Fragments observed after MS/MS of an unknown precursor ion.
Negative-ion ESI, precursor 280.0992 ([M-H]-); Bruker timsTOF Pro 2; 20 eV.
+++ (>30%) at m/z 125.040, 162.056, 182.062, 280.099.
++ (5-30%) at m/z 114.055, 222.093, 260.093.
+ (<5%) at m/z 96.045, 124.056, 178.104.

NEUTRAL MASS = 281.1063
PRECURSOR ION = C14H15FNO4-
FRAGMENTS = 260.093 C14H14NO4-, 222.093 C12H13FNO2-, 182.062 C9H9FNO2-, 162.056 C9H8NO2-, 114.055 C5H8NO2-
NEUTRAL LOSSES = FH (hydrogen fluoride) to 260.093
FORMULA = C14H16FNO4
RDBE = 7
GROUPS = carboxylic acid, amide, benzene ring, aryl fluoride
SMILES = Cc1ccc(F)c(OCC(=O)NC2CC(C(=O)O)C2)c1
